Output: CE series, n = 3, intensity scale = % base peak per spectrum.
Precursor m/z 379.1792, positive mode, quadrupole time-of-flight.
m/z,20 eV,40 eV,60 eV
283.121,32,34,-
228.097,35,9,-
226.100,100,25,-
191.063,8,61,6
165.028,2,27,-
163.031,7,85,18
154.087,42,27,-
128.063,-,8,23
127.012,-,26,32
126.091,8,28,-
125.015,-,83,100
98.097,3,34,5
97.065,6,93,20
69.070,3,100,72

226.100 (C12H17ClNO+) rules the low-energy spectrum, and 125.015 (C7H6Cl+) rules the high-energy one.
Q: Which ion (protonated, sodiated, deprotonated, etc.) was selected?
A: [M+H]+
Q: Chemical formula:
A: C20H27ClN2O3
Q: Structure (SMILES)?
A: O=C(CNC(=O)C1CCCC1)NCC1(c2ccc(Cl)cc2)CCOCC1
Q: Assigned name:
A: N-{[4-(4-chlorophenyl)oxan-4-yl]methyl}-2-(cyclopentylformamido)acetamide
